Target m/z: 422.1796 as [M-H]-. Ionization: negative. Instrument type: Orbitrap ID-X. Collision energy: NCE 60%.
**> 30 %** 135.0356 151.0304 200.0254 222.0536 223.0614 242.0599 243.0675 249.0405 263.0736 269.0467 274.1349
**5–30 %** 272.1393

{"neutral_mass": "423.1882", "precursor_ion": "C20H23F3N5O2-", "fragments": "272.1393 C15H18N3O2-, 135.0356 C7H4FN2-", "formula": "C20H24F3N5O2", "rdbe": "10", "groups": "amide; tertiary amine; benzene ring; piperidine; pyrazole; aryl fluoride", "smiles": "CC1CCCCN1CC(=O)Nc1ccc(F)c(NC(=O)c2cnn(C)c2C(F)F)c1"}
